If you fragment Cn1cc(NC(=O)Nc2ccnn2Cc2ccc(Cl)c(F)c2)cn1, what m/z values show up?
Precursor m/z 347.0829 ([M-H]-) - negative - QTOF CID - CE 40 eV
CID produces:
MZ 65.014 INT 3 <C3HN2->
MZ 81.033 INT 100
MZ 94.041 INT 42 <C4H4N3->
MZ 108.985 INT 24 <C6H2Cl->
MZ 128.992 INT 54 <C6H3ClF->
MZ 143.007 INT 6 <C7H5ClF->
MZ 143.010 INT 2
MZ 153.987 INT 16
MZ 183.014 INT 59
MZ 188.061 INT 3
MZ 222.023 INT 9 <C10H6ClFN3->
MZ 222.030 INT 4
MZ 224.040 INT 56 <C10H8ClFN3->
Ion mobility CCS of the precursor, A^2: 183.6
